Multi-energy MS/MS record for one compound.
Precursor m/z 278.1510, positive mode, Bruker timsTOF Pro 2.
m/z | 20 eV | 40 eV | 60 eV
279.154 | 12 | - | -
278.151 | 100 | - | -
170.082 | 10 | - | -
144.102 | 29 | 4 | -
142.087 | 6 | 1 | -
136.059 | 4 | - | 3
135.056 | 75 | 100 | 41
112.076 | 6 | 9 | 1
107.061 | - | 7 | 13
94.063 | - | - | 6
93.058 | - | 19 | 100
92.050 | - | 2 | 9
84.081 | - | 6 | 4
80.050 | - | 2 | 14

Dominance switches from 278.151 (C14H20N3O3+) to 93.058 (C6H7N+) across the collision energy range.
- How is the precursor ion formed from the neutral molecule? [M+H]+
- Interpreted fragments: 144.102 C7H14NO2+, 135.056 C7H7N2O+, 107.061 C6H7N2+, 93.058 C6H7N+, 80.050 C5H6N+
- Best-fit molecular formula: C14H19N3O3
- Deduced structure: COC(=O)C1CCN(C(=O)NCc2ccncc2)CC1
